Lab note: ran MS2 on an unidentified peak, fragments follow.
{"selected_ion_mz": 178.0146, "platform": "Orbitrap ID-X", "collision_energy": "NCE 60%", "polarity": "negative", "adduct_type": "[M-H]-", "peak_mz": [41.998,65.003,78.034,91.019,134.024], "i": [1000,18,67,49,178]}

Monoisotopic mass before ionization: 179.0219
Major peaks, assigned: 134.024 C7H4NO2-; 41.998 CNO-
Name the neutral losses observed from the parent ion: CO2 (carbon dioxide) to 134.024
Which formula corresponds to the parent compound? C8H5NO4
Structure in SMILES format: O=C(O)c1cccc2[nH]c(=O)oc12
State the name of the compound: 2-oxo-2,3-dihydro-1,3-benzoxazole-7-carboxylic acid
